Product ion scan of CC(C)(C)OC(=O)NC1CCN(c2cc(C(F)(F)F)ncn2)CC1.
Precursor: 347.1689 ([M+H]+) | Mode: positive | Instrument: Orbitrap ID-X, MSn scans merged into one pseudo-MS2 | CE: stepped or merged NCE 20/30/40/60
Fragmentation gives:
strong (>30%): 291.1062 247.1164 176.0429
medium (5-30%): 230.0899 149.0319 70.0650 164.0429
weak (<5%): 347.1665
